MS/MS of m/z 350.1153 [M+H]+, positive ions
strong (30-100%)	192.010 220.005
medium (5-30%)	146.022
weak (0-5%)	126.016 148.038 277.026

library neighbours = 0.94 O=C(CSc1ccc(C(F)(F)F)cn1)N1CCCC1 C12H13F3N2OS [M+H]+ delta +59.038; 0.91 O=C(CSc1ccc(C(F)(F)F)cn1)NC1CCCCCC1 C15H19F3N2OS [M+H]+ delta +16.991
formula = C14H18F3N3O2S
fragments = 220.005 C8H5F3NOS+; 192.010 C7H5F3NS+; 146.022 C6H3F3N+
groups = amide, thioether, pyridine, trifluoromethyl
smiles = CC(C)(C)NC(=O)CNC(=O)CSc1ccc(C(F)(F)F)cn1
name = N-tert-butyl-2-(2-{[5-(trifluoromethyl)pyridin-2-yl]sulfanyl}acetamido)acetamide
instrument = Bruker timsTOF Pro 2
collision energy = stepped 20/40/60 eV
ccs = 182.6
